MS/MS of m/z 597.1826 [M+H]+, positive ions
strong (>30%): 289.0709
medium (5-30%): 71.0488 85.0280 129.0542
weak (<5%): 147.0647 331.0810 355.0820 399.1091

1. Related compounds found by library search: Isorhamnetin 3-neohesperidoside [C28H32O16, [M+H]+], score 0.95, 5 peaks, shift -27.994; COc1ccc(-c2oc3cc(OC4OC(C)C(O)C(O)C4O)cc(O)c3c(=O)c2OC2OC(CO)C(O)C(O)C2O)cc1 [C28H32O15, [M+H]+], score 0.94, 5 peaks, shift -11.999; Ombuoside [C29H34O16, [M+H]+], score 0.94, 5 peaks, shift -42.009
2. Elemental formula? C27H32O15
3. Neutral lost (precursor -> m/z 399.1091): C6H14O7
4. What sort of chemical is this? Flavonoids
5. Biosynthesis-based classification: Shikimates and Phenylpropanoids; Flavonoids; Flavanones
6. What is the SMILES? C1(c2ccc(O)c(O)c2)CC(=O)c2c(O)cc(OC3OC(CO)C(O)C(O)C3OC3OC(C)C(O)C(O)C3O)cc2O1
7. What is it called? Neoeriocitrin
8. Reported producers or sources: Citrus maxima, Citrus trifoliata and others
9. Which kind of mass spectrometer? Orbitrap ID-X
10. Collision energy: NCE 20%
